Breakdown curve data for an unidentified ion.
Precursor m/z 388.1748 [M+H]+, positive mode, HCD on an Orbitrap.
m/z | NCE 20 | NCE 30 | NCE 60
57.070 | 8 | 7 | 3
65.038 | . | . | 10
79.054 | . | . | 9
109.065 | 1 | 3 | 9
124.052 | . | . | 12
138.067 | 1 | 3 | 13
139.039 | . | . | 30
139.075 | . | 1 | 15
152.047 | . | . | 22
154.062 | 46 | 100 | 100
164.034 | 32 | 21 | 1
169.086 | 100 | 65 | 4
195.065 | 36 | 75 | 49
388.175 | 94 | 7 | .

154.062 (C8H10O3+) becomes the base peak at high energy, while 169.086 (C9H13O3+) holds that role at low energy.
FRAGMENTS	195.065 C10H11O4+, 169.086 C9H13O3+, 164.034 C8H6NO3+, 154.062 C8H10O3+, 152.047 C8H8O3+, 139.075 C8H11O2+, 138.067 C8H10O2+, 124.052 C7H8O2+
FORMULA	C21H25NO6
SMILES	COc1cc(C(=O)Nc2ccc(C(=O)OCC(C)C)cc2)cc(OC)c1OC
